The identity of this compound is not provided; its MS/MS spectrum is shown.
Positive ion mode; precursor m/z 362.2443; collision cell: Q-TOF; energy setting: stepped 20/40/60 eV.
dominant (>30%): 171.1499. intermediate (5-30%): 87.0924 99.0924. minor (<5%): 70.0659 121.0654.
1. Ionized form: [M+H]+
2. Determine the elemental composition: C20H31N3O3
3. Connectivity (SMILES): COc1cccc(CC(C)NC(=O)N2CCN(C3CCOCC3)CC2)c1
